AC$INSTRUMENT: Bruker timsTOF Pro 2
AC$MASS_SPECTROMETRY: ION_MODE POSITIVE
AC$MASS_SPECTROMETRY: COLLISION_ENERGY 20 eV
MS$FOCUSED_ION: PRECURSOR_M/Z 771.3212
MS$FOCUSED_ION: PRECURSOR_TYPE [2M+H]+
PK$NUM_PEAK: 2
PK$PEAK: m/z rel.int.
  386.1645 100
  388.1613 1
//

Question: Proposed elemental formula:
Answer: C19H23N5O2S
Question: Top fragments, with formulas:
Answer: 386.1645 C19H24N5O2S+
